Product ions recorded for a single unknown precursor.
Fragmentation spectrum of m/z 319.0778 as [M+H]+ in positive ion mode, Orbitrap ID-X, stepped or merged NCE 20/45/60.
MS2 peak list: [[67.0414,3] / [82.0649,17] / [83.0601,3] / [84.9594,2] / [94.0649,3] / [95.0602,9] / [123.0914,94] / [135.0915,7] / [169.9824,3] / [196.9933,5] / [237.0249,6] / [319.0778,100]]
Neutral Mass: 318.0706
Precursor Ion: C15H16ClN4S+
Formula: C15H15ClN4S
Smiles: Cc1nccn1CC1CN(c2nc3ccc(Cl)cc3s2)C1
